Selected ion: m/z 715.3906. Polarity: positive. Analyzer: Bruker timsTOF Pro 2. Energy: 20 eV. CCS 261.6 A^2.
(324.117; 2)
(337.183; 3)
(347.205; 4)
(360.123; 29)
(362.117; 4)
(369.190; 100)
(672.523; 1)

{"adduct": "[2M+Na]+", "formula": "C18H26N4O3", "fragments": "369.190 C18H26N4NaO3+", "rdbe": "8"}
